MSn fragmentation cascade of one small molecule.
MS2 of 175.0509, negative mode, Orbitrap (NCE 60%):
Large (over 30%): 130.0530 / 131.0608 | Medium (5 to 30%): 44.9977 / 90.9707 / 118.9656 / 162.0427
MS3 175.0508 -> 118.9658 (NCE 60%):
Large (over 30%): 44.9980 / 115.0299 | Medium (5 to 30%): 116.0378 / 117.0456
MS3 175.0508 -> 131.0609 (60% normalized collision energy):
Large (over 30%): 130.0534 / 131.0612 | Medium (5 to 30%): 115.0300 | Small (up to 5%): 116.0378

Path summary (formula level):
C9H7N2O2- -(CO2)-> C8H7N2-
- Ion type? [M-H]-
- Assigned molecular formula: C9H8N2O2
- Structure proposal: Cc1nc2c(C(=O)O)cccc2[nH]1
